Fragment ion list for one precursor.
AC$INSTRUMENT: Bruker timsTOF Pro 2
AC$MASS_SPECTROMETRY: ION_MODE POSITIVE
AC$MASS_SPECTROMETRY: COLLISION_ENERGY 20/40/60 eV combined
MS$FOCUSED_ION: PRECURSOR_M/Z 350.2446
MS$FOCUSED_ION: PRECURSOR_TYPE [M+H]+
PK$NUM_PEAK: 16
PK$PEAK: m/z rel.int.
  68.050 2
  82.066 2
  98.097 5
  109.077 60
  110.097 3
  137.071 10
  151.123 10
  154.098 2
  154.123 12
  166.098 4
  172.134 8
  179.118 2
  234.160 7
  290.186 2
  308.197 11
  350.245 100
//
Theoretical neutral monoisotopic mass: 349.2365. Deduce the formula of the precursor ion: C19H32N3O3+. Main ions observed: 308.197 C16H26N3O3+; 234.160 C13H20N3O+; 172.134 C9H18NO2+; 154.123 C9H16NO+; 151.123 C9H15N2+; 137.071 C7H9N2O+; 109.077 C6H9N2+; 98.097 C6H12N+. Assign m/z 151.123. C9H15N2+. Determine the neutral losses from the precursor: C3H6 (propene) to 308.197. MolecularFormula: C19H31N3O3. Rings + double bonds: 6. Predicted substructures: amide; alcohol; piperidine; pyrazole. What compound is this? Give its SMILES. C(=O)(Cc1c(C)nn(C(C)C)c1C)N1CCC2(CC1)CC(O)CCO2.
